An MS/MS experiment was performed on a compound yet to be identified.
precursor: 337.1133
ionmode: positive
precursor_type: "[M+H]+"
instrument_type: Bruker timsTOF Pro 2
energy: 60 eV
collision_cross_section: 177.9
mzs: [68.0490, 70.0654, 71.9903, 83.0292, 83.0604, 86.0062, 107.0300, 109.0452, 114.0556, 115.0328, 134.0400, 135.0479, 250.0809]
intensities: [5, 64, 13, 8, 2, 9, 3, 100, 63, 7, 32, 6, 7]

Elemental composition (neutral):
C15H17FN4O2S
Connectivity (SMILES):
CN(CCN1CCOC1=O)c1nnc(Cc2ccc(F)cc2)s1
Library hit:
3-[2-({5-[(4-fluorophenyl)methyl]-1,3,4-thiadiazol-2-yl}(methyl)amino)ethyl]-1,3-oxazolidin-2-one
